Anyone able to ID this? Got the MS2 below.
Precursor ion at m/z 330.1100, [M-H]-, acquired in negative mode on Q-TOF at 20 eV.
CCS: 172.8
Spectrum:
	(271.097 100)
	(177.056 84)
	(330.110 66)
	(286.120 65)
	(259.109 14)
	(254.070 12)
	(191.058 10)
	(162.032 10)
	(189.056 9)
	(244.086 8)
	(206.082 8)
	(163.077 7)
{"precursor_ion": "C16H16N3O5-", "fragments": "286.120 C15H16N3O3-; 254.070 C14H10N2O3-; 191.058 C10H9NO3-; 177.056 C10H9O3-; 162.032 C7H4N3O2-", "neutral_losses": "CO2 (carbon dioxide) to 286.120", "formula": "C16H17N3O5", "smiles": "COc1ccc2c(c1)CC(C(=O)Nc1cnn(CC(=O)O)c1)CO2", "name": "2-[4-(6-methoxy-3,4-dihydro-2H-1-benzopyran-3-amido)-1H-pyrazol-1-yl]acetic acid"}
